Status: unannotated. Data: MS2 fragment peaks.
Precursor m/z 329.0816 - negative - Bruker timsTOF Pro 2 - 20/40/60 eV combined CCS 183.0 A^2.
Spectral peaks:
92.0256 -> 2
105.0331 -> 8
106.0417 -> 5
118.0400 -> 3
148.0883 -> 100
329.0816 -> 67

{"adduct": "[M-H]-", "formula": "C16H15ClN4O2", "smiles": "CCCn1nccc1NC(=O)c1cc(-c2cccc(Cl)c2)no1"}
